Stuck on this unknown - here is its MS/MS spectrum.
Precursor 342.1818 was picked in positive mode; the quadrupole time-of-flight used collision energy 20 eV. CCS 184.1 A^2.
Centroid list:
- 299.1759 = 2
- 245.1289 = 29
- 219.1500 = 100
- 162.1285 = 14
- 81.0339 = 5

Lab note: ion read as [M+H]+, so M = 342.1818 - 1.0073 = 341.1745 Da.
Formula: C19H23N3O3, +1.7 ppm, RDBE 10 (one of 40 candidates at 10 ppm).
Product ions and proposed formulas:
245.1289 C14H17N2O2+, loss of C5H7NO
219.1500 C13H19N2O+, loss of C6H5NO2
162.1285 C11H16N+, loss of C8H8N2O3
81.0339 C5H5O+, loss of C14H19N3O2
Fragment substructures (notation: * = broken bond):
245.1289 *C(=O)CNC(=O)N1CCC(Cc2ccccc2)C1
219.1500 *CNC(=O)N1CCC(Cc2ccccc2)C1
162.1285 *N1CCC(Cc2ccccc2)C1
81.0339 *Cc1ccco1
Taken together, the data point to O=C(CNC(=O)N1CCC(Cc2ccccc2)C1)NCc1ccco1 (C19H23N3O3).
